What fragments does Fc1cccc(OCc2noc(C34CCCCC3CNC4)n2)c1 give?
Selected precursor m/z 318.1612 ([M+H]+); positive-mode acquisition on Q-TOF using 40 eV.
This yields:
81.071 10
95.030 13
95.086 64
97.045 9
124.113 100
125.040 11
150.035 16
167.062 9
CCS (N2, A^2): 170.4
